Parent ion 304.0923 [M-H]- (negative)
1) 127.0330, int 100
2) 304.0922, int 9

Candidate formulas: C15H16FN3OS (-0.8 ppm), C20H13F2N (-6.7 ppm), C7H17F2N5O4S (+8.7 ppm); 43 CHNOPSFCl formulas within 10 ppm
Neutral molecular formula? C15H16FN3OS
Write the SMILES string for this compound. s1c(CC)cnc1NC(=O)NC1CCc2cc(F)ccc21
MS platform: Bruker timsTOF Pro 2
Which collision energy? 20 eV
Collision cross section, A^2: 197.9
